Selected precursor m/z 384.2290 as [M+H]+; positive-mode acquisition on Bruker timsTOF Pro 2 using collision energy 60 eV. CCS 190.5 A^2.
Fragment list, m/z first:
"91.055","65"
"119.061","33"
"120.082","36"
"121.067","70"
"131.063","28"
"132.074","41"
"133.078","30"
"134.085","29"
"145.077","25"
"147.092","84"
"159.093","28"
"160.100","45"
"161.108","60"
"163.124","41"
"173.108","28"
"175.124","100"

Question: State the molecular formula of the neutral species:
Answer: C22H29N3O3
Question: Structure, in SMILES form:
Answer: CCn1cnc2c1CCN(C(=O)CCc1ccccc1OC)C21CCOCC1
